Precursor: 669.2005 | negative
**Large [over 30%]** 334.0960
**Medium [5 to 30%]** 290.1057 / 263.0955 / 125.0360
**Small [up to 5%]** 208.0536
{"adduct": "[2M-H]-", "neutral_mass": "335.1037", "formula": "C16H18ClN3O3", "fragments": "334.0960 C16H17ClN3O3-, 290.1057 C15H17ClN3O-, 208.0536 C11H11ClNO-, 125.0360 C5H5N2O2-", "smiles": "CC(C)C(NC(=O)c1cc(C(=O)O)nn1C)c1ccc(Cl)cc1", "instrument": "Bruker timsTOF Pro 2", "collision_energy": "40 eV", "ccs": "250.3"}
